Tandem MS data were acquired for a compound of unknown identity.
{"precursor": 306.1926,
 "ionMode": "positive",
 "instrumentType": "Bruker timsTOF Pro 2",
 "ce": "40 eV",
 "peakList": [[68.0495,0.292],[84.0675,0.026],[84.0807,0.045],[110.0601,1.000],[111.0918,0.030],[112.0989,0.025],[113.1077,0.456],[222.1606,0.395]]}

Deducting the [M+H]+ adduct from the precursor gives 306.1926 - 1.0073 = 305.1853 Da.
Entry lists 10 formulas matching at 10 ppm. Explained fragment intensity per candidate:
C15H23N5O2 +0.5 ppm, 100%
C12H24FN5O3 -3.3 ppm, 83%
C10H24ClN9 +3.3 ppm, 100%
C13H28N3O3P -4.9 ppm, 83%
C13H22F3N5 +8.5 ppm, 100%
C10H24ClN9 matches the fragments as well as C15H23N5O2; still, the formula is C15H23N5O2 (+0.5 ppm, RDBE 7).
Taking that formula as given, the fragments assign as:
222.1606 C12H20N3O+, loss of C3H4N2O
113.1077 C6H13N2+, loss of C9H11N3O2
110.0601 C6H8NO+, loss of C9H16N4O
84.0807 C5H10N+, loss of C10H14N4O2
68.0495 C4H6N+, loss of C11H18N4O2
Best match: 1-[(3,5-dimethyl-1,2-oxazol-4-yl)methyl]-4-[1-(5-methyl-1,3,4-oxadiazol-2-yl)ethyl]piperazine (C15H23N5O2), SMILES Cc1nnc(C(C)N2CCN(Cc3c(C)noc3C)CC2)o1
